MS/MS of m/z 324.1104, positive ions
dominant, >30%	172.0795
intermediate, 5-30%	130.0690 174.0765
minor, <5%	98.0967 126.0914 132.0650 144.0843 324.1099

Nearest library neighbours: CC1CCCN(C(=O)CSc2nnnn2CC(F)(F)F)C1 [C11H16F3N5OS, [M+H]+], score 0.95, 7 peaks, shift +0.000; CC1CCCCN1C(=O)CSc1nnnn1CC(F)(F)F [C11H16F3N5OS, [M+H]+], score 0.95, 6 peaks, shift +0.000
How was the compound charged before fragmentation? [M+H]+
Neutral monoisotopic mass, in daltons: 323.1028
Formula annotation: C11H16F3N5OS
Which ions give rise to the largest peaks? 172.0795 C8H14NOS+; 130.0690 C6H12NS+; 126.0914 C7H12NO+
Structural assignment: CC1CCN(C(=O)CSc2nnnn2CC(F)(F)F)CC1
Instrument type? Bruker timsTOF Pro 2
Which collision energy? 20 eV
CCS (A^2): 167.4
